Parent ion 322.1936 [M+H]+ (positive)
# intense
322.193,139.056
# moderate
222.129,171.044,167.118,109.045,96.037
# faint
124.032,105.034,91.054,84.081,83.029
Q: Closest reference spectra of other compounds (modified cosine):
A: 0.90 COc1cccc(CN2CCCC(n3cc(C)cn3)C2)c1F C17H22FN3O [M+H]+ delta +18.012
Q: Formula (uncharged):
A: C17H24FN3O2
Q: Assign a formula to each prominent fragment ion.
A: 222.129 C13H17FNO+, 167.118 C9H15N2O+, 139.056 C8H8FO+, 109.045 C7H6F+, 96.037 C6H5F+
Q: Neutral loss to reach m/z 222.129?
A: C4H8N2O
Q: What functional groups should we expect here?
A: methoxy; tertiary amine; urea; benzene ring; piperidine; aryl fluoride
Q: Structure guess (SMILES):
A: COc1cccc(CN2CCC(N3CCCNC3=O)CC2)c1F
Q: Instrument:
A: Bruker timsTOF Pro 2
Q: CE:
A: 20/40/60 eV combined
Q: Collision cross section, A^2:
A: 173.5
